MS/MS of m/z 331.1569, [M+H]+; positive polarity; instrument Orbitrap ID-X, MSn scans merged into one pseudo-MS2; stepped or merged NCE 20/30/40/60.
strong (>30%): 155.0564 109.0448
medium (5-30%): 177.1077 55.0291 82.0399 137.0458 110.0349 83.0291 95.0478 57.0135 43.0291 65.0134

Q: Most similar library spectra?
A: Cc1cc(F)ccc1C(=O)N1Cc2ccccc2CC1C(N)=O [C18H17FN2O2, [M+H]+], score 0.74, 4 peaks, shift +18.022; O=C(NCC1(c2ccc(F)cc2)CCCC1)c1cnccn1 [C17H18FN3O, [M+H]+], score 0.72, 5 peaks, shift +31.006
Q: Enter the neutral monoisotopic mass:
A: 330.1492
Q: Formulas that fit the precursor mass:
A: C10H19FN10S (-0.8 ppm), C17H19FN4O2 (+1.3 ppm), C12H22F4N4S (-1.5 ppm), C17H27FOS2 (+2.7 ppm), C15H24FN2O3P (-3.7 ppm); 23 CHNOPSFCl formulas within 5 ppm
Q: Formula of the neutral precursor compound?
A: C17H19FN4O2
Q: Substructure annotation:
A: amide; benzene ring; pyrimidine; aryl fluoride
Q: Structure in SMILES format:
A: O=C(NO)c1cnc(NC2(c3cccc(F)c3)CCCCC2)nc1
